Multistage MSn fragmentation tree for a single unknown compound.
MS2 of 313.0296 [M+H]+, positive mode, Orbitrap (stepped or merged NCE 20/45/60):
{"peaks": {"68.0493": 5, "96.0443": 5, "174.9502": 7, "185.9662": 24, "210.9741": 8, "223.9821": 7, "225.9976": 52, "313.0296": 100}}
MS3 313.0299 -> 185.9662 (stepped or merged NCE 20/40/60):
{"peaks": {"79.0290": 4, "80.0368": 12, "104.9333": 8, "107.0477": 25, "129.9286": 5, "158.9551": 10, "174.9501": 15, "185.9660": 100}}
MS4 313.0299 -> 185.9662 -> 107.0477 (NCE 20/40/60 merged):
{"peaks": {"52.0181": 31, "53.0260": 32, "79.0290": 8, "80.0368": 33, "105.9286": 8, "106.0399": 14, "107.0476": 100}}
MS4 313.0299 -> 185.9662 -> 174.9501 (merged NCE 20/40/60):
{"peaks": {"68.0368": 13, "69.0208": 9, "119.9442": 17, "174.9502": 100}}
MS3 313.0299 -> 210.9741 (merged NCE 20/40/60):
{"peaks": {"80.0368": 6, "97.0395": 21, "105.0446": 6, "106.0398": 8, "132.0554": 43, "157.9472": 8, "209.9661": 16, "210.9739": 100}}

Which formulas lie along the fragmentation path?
C11H14BrN4O2+ -(C6H9NO2)-> C5H5BrN3+ -(Br)-> C5H5N3+
C11H14BrN4O2+ -(C4H8NO2)-> C7H6BrN3+
Q: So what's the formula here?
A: C11H13BrN4O2
Q: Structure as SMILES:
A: O=C1OCCN1C1CCN(c2ncc(Br)cn2)C1
